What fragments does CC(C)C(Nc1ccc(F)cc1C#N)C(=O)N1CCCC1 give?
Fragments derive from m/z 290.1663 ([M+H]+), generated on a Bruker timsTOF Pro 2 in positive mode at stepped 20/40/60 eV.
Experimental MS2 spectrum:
s (>30%): [191.099 [C11H12FN2+]]
m (5-30%): [72.081 [C4H10N+]; 135.048; 147.060 [C10H8F+]; 148.056; 149.059; 150.069; 164.087 [C10H11FN+]; 174.072 [C11H9FN+]; 175.069 [C10H8FN2+]; 176.075 [C10H9FN2+]; 290.167 [C16H21FN3O+]]
w (<5%): [98.060 [C5H8NO+]; 124.056; 146.049; 162.069]
CCS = 163.1
